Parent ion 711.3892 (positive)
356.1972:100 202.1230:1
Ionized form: [2M+H]+. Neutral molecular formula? C20H25N3O3. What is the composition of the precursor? C40H51N6O6+. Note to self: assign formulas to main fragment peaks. 356.1972 C20H26N3O3+. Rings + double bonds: 10. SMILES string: Cc1ccc(C(=O)N2CCCCC2c2nnc(C3CCOCC3)o2)cc1. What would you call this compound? 1-(4-methylbenzoyl)-2-[5-(oxan-4-yl)-1,3,4-oxadiazol-2-yl]piperidine. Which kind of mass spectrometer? Bruker timsTOF Pro 2. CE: 20 eV. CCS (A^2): 277.9.
